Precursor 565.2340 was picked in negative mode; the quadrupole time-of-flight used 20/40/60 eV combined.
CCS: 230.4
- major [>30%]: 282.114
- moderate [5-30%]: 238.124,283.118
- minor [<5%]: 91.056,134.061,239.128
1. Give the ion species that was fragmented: [2M-H]-
2. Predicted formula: C17H17NO3
3. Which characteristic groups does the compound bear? carboxylic acid, amide, benzene ring
4. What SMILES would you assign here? Cc1ccccc1C(=O)NCCc1cccc(C(=O)O)c1
